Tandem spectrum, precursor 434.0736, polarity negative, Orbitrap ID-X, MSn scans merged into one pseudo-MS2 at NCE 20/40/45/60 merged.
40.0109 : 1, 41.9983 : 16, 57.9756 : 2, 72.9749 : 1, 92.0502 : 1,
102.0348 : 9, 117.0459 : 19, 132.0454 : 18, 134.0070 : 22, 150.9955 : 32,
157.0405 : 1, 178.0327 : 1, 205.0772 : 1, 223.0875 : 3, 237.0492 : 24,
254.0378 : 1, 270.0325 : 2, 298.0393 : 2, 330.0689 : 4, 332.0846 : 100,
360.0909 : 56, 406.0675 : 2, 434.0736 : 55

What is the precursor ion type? [M-H]-. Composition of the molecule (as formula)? C23H18ClN3O2S. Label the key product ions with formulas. 360.0909 C21H15ClN3O-; 237.0492 C14H9N2S-; 134.0070 C7H4NS-; 132.0454 C8H6NO-; 117.0459 C7H5N2-. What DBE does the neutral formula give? 16. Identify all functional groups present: amide, lactam, thioether, benzene ring, aryl chloride. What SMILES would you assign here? O=C(NN=Cc1ccc(Cl)cc1)c1ccc(N2C(=O)CSC2c2ccccc2)cc1.
